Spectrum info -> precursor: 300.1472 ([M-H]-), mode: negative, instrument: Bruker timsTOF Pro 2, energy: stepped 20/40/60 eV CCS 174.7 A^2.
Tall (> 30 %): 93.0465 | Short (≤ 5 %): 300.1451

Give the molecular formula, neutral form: C15H19N5O2
Suggested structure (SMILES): Cn1cc(C2OCCCC2NC(=O)Nc2cccnc2)cn1
